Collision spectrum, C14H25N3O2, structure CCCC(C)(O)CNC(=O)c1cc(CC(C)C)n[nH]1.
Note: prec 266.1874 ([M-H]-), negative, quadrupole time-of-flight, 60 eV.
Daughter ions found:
Strong at m/z 107.061 [C6H7N2-] 81.047 [C4H5N2-] 80.039 [C4H4N2-].
Medium at m/z 123.092 [C7H11N2-] 106.067 [C7H8N-] 65.014 [C3HN2-].
Weak at m/z 123.104.
Ion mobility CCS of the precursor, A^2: 174.2
